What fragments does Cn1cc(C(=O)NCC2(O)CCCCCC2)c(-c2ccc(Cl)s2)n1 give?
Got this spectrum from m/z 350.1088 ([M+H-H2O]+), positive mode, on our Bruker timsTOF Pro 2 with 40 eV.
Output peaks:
strong (>30%): 224.989 [C9H6ClN2OS+]
medium (5-30%): 109.102 [C8H13+] 187.077 189.013 190.018 196.995 [C8H6ClN2S+]
weak (<5%): 107.085 [C8H11+] 225.998 [C9H7ClN2OS+]
